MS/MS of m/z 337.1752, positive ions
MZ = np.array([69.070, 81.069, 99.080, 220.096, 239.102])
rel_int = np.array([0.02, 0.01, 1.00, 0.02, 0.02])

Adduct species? [M+H]+
Possible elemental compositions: C12H25ClN6O3 (+0.8 ppm), C11H25N6O4P (+1.3 ppm), C17H24N2O5 (-1.8 ppm), C23H22F2 (-3.1 ppm); 17 CHNOPSFCl formulas within 5 ppm
Based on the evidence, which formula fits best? C17H24N2O5
Determine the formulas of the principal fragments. 99.080 C6H11O+
Can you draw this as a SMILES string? COC(=O)CCCNC(=O)c1ccc(OCC2CCOCC2)nc1
MS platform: Orbitrap ID-X
Energy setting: NCE 20
